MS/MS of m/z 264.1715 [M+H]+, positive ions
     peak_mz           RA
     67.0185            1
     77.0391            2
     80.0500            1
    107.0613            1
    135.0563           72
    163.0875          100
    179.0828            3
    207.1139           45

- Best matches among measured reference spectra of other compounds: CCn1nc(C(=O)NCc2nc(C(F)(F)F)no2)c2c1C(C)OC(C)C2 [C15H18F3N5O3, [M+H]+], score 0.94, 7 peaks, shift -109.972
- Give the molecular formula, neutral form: C14H21N3O2
- Write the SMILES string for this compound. CCn1nc(C(=O)NC2CC2)c2c1C(C)OC(C)C2
- Which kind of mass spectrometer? Bruker timsTOF Pro 2
- Which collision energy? 40 eV
- Collision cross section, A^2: 163.2
